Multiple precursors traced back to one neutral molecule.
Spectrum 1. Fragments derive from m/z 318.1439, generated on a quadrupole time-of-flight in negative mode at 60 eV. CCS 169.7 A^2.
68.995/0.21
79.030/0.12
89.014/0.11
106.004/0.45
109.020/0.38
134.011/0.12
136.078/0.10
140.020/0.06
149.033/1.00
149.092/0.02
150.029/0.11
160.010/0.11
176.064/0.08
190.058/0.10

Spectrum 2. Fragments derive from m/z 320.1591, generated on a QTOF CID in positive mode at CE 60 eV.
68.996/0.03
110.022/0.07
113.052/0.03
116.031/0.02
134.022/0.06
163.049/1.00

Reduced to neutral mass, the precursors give 319.1512 from 318.1439 as [M-H]-, 319.1518 from 320.1591 as [M+H]+.
Q: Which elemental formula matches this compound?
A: C14H20F3N3O2
Q: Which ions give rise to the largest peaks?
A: from the [M-H]- precursor, 149.033 C5H4F3N2-; 134.011 C4HF3N2-; 109.020 C5H2FN2-; 79.030 C4H3N2-; 68.995 CF3-
Q: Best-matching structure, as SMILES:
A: Cn1ncc(CN2CCC(CCC(=O)O)CC2)c1C(F)(F)F
